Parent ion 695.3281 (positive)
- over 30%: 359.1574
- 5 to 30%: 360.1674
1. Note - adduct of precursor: [2M+Na]+
2. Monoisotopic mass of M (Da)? 336.1699
3. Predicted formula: C18H20N6O
4. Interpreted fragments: 359.1574 C18H20N6NaO+
5. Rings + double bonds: 12
6. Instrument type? Bruker timsTOF Pro 2
7. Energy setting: 40 eV
8. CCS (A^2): 243.3
